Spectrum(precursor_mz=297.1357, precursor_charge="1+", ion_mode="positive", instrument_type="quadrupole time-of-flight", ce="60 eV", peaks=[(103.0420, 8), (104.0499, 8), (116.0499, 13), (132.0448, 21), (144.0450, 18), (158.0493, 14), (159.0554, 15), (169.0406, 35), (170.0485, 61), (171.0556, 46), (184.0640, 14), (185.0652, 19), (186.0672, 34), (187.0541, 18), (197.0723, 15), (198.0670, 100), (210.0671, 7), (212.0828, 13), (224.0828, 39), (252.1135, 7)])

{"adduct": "[M+H]+", "formula": "C16H16N4O2", "smiles": "NC(=O)C1CCCN(c2ncnc3c2oc2ccccc23)C1"}
